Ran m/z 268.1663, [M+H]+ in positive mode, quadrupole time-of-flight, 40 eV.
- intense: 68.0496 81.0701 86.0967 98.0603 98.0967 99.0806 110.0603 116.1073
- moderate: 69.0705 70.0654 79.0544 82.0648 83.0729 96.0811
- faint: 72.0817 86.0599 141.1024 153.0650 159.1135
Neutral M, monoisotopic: 267.1583. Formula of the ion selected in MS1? C13H22N3O3+. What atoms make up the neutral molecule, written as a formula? C13H21N3O3. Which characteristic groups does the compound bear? urea. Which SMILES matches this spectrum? C1COC(C)(C)C1NC(=O)NCc1c(C)noc1C.
